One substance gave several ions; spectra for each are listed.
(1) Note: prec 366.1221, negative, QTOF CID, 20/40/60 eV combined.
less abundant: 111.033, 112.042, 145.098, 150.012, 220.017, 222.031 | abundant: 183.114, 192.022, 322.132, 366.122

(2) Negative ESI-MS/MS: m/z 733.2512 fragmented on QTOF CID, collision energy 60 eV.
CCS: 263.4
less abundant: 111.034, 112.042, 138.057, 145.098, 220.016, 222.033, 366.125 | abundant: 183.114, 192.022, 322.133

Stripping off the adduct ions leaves 367.1294 from 366.1221 as [M-H]-, 367.1292 from 733.2512 as [2M-H]-.
Molecular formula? C17H22ClN3O4. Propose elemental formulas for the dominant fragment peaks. from the [M-H]- precursor, 322.132 C16H21ClN3O2-, 220.017 C11H7ClNO2-, 192.022 C10H7ClNO-, 183.114 C9H15N2O2-, 150.012 C8H5ClN-. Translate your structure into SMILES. CN(C)CCN(CC(=O)O)C(=O)C1CC(=O)N(c2ccc(Cl)cc2)C1.
